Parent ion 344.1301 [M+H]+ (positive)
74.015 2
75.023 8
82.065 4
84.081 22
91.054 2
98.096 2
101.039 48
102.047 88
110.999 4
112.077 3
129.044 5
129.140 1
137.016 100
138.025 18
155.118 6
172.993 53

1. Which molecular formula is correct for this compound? C16H23Cl2N3O
2. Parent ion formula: C16H24Cl2N3O+
3. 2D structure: CC(NC(=O)N1CCC(CN(C)C)C1)c1ccc(Cl)cc1Cl
4. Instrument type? Bruker timsTOF Pro 2
5. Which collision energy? 60 eV
6. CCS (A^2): 175.2
